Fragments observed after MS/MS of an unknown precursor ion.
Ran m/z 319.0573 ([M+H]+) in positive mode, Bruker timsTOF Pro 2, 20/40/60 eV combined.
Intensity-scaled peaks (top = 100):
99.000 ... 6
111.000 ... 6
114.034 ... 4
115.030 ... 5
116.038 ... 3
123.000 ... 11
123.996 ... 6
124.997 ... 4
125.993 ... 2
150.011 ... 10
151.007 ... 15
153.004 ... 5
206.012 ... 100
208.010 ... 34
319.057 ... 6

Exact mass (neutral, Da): 318.0495
What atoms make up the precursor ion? C12H11ClF3N4O+
Q: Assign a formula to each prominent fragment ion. 206.012 C9H5ClN3O+; 111.000 C6H4Cl+
m/z 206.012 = C9H5ClN3O+
Interpret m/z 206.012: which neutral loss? C3H6F3N
Formula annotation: C12H10ClF3N4O
Calculate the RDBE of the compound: 8
List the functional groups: amide; benzene ring; trifluoromethyl; aryl chloride
Annotated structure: CN(CC(F)(F)F)C(=O)c1cnn(-c2cccc(Cl)c2)n1
